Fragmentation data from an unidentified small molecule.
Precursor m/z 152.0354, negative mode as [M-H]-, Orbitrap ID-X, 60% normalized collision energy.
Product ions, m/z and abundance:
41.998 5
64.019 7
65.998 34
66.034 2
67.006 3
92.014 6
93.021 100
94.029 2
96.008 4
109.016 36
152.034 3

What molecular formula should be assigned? C7H7NO3. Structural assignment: c1(C(=O)OC)ccc(O)cn1.
